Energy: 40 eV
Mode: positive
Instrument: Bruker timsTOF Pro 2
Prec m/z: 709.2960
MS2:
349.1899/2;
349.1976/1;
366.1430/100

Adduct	[2M+Na]+
Neutral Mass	343.1532
Formula	C18H21N3O4
Fragments	366.1430 C18H21N3NaO4+
Rdbe	10
